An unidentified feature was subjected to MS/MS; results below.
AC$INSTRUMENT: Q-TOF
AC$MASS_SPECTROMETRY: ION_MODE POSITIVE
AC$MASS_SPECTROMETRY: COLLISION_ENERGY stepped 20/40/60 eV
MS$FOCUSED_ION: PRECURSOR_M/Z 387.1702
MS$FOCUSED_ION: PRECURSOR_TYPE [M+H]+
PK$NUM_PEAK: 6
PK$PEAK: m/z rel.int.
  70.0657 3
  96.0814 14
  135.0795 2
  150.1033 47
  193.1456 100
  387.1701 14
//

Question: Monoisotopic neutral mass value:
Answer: 386.1622
Question: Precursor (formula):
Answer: C19H24ClN6O+
Question: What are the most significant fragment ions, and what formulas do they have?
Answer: 193.1456 C10H17N4+, 150.1033 C8H12N3+, 96.0814 C6H10N+
Question: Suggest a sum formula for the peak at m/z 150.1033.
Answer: C8H12N3+
Question: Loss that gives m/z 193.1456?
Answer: C9H7ClN2O
Question: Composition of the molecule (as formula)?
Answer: C19H23ClN6O
Question: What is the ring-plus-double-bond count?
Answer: 11
Question: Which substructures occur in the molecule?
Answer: tertiary amine; benzene ring; piperidine; aryl chloride
Question: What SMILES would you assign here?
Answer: CCc1nc(C2CCN(CCc3nc(-c4ccc(Cl)cc4)no3)CC2)n[nH]1
